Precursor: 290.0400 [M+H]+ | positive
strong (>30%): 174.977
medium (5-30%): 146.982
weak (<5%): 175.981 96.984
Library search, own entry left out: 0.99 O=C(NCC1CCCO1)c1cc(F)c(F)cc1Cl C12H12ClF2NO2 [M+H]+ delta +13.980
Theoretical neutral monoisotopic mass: 289.0317
Candidate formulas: C7H7F4N3O5 (+1.9 ppm), C12H7N3O6 (-2.6 ppm), C12H10ClF2NO3 (+3.4 ppm), C11H10F2NO4P (+4.1 ppm), C6H13Cl2N5O4 (-6.0 ppm); 46 CHNOPSFCl formulas within 10 ppm
What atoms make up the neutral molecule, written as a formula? C12H10ClF2NO3
Write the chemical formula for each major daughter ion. 174.977 C7H2ClF2O+, 146.982 C6H2ClF2+
Please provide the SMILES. O=C(O)C1CCCN1C(=O)c1cc(F)c(F)cc1Cl
What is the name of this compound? 1-(2-chloro-4,5-difluorobenzoyl)pyrrolidine-2-carboxylic acid
Instrument: Bruker timsTOF Pro 2
Energy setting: 40 eV
CCS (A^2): 155.2
